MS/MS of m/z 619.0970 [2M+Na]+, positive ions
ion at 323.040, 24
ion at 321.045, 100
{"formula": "C13H15ClN2O2S", "smiles": "CC(SCC(=O)N1CCNC1=O)c1ccccc1Cl", "instrument": "Bruker timsTOF Pro 2", "collision_energy": "40 eV", "ccs": "232.6"}
